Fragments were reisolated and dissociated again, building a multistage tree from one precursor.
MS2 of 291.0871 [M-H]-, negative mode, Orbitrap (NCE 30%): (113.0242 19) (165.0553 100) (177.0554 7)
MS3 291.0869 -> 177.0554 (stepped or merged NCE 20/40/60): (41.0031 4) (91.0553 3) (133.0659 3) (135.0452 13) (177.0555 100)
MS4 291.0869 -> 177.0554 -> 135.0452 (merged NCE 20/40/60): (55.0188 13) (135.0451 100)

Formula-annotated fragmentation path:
C15H15O6- -(C5H6O3)-> C10H9O3- -(C2H2O)-> C8H7O2-
Formula: C15H16O6
Class: Organic oxygen compounds > Organooxygen compounds > Carbonyl compounds
Smiles: CC(=O)c1cc(C)c(O)c(CC2=C(O)C(C)OC2=O)c1O
Name: Peniphenone D
Reported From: Penicillium dipodomyicola
